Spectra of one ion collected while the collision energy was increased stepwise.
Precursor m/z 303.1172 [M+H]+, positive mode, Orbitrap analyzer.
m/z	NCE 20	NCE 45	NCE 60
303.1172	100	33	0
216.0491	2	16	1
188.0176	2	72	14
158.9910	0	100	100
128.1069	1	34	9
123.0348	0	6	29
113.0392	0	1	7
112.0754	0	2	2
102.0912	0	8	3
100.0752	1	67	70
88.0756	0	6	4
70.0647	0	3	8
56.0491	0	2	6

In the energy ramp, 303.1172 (C13H20FN2O3S+) starts as the base peak and 158.9910 (C6H4FO2S+) ends as it.
{"fragments": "216.0491 C9H11FNO2S+, 188.0176 C7H7FNO2S+, 158.9910 C6H4FO2S+, 128.1069 C7H14NO+, 100.0752 C5H10NO+", "formula": "C13H19FN2O3S", "smiles": "O=S(=O)(NCCCN1CCOCC1)c1ccccc1F", "name": "2-fluoro-N-(3-morpholin-4-ylpropyl)benzenesulfonamide"}
